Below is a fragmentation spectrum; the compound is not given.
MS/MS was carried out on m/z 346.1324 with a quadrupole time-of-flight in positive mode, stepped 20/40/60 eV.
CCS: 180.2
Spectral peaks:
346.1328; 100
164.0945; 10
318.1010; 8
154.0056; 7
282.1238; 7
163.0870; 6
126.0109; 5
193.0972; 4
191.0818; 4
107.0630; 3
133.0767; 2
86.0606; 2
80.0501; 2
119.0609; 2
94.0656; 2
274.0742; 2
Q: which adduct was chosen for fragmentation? [M+H]+. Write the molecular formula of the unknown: C18H20ClN3O2. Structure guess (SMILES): O=C(c1cncc(N2CCOCC2)c1)N(CC)c1ccccc1Cl. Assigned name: N-(2-chlorophenyl)-N-ethyl-5-(morpholin-4-yl)pyridine-3-carboxamide.
